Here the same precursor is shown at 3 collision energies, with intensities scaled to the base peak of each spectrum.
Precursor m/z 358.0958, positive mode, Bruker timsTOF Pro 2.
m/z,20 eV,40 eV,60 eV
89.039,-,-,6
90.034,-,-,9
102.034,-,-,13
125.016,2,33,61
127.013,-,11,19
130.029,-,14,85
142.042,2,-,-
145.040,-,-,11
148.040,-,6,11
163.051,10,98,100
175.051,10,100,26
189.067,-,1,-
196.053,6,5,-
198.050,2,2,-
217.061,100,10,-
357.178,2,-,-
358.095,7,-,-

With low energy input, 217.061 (C11H9N2O3+) is the prominent product ion; with high energy input, 163.051 (C8H7N2O2+) is.
adduct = [M+H]+
fragments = 217.061 C11H9N2O3+; 175.051 C9H7N2O2+; 163.051 C8H7N2O2+; 145.040 C8H5N2O+; 130.029 C8H4NO+; 125.016 C7H6Cl+; 102.034 C7H4N+
formula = C18H16ClN3O3
smiles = O=C(CCn1[nH]c(=O)c2ccccc2c1=O)NCc1cccc(Cl)c1
